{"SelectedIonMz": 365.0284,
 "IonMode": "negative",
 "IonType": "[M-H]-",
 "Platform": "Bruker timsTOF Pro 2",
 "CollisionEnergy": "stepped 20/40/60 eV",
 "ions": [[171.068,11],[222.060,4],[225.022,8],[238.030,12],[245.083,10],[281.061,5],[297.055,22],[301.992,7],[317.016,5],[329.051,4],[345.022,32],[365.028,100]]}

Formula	C15H12ClFN4O2S
Smiles	Cc1nc(-c2cccc(NS(=O)(=O)c3c(F)cccc3Cl)c2)n[nH]1
